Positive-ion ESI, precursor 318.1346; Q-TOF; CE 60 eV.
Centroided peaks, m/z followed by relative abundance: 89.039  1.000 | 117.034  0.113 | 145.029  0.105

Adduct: [M+H]+
Formula: C17H19NO5
Name: 3-[(2S,4R)-4-methoxy-2-(methoxymethyl)pyrrolidine-1-carbonyl]-1H-isochromen-1-one
Smiles: COCC1CC(OC)CN1C(=O)c1cc2ccccc2c(=O)o1
